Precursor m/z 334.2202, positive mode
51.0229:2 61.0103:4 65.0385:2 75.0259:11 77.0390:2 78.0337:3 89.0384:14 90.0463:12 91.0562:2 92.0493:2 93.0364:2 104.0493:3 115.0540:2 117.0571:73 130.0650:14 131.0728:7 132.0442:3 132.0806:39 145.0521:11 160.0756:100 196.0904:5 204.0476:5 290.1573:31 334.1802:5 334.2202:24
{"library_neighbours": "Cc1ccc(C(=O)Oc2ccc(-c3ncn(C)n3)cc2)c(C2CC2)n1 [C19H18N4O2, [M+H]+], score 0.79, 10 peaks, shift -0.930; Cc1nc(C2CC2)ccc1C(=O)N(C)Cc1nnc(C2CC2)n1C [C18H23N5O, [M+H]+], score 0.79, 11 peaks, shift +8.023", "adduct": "[M+H]+", "neutral_mass": "333.2124", "formula": "C19H31NO2Si", "fragments": "290.1573 C16H24NO2Si+; 160.0756 C10H10NO+; 145.0521 C9H7NO+; 132.0806 C9H10N+; 130.0650 C9H8N+; 117.0571 C8H7N+; 90.0463 C7H6+; 89.0384 C7H5+", "smiles": "CC(C)[Si](OC1CCCC(=O)c2cccnc21)(C(C)C)C(C)C", "instrument": "Orbitrap ID-X, MSn scans merged into one pseudo-MS2", "collision_energy": "stepped or merged NCE 20/30/40/60"}
